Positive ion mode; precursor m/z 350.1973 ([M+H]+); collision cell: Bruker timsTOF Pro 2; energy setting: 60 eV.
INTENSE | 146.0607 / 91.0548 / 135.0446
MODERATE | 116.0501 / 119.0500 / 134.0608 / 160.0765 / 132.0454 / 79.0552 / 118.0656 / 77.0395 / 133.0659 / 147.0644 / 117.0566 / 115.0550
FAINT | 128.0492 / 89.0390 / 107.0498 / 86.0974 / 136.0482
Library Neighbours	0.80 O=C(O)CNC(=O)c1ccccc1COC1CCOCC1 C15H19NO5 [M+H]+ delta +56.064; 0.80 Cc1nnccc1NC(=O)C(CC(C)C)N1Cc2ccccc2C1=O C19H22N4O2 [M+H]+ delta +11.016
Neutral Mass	349.1889
Candidate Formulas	C19H27NO5 (+3.2 ppm), C17H24FN5O2 (-4.0 ppm), C19H28ClN3O (-5.9 ppm), C15H29FN3O3P (-8.7 ppm); 27 CHNOPSFCl formulas within 10 ppm
Formula	C19H27NO5
Fragments	160.0765 C10H10NO+, 146.0607 C9H8NO+, 135.0446 C8H7O2+, 134.0608 C8H8NO+, 132.0454 C8H6NO+, 119.0500 C8H7O+, 116.0501 C8H6N+, 91.0548 C7H7+
Groups	carboxylic acid, amide, benzene ring
Smiles	CC(C)CC(NC(=O)c1ccccc1COC1CCOCC1)C(=O)O
